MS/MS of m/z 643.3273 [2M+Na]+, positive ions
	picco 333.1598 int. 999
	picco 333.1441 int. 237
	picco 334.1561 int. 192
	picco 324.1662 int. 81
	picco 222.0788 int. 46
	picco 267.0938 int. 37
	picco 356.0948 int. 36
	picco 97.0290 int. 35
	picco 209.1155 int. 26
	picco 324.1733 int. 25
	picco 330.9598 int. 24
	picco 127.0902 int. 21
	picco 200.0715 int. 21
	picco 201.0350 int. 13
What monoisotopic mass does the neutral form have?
310.1693
Which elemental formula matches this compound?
C16H23FN2O3
Fragment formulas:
97.0290 C5H5O2+
Substructures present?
alcohol; methoxy; urea; benzene ring; aryl fluoride
Candidate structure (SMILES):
COc1cc(C(C)NC(=O)NCC2CCC(O)C2)ccc1F
MS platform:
Bruker timsTOF Pro 2
Which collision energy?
60 eV
CCS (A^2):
241.5
